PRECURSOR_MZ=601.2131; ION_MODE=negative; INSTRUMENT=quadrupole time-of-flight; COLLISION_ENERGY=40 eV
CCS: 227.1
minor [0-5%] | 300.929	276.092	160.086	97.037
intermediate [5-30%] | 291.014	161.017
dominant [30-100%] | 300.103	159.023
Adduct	[2M-H]-
Formula	C12H19N3O4S
Smiles	Cc1cnn(C)c1S(=O)(=O)N1CCCC(C)C1C(=O)O
